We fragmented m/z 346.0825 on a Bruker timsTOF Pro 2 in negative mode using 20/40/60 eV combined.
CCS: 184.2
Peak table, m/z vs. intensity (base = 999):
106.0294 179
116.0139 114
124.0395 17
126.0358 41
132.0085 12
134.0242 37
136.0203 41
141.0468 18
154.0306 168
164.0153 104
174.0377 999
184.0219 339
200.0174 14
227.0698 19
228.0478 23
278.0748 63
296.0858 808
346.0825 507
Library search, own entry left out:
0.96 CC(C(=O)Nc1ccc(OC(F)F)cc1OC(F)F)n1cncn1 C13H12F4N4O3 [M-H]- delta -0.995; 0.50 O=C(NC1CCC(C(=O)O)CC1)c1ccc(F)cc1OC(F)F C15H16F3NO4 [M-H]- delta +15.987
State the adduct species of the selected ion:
[M-H]-
What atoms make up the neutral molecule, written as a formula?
C14H13F4N3O3
What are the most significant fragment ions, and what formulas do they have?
296.0858 C13H12F2N3O3-; 184.0219 C8H4F2NO2-; 174.0377 C7H6F2NO2-; 154.0306 C7H5FNO2-; 106.0294 C6H4NO-
Detected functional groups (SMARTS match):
amide; benzene ring; imidazole
Predicted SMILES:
CC(C(=O)Nc1ccc(OC(F)F)cc1OC(F)F)n1ccnc1
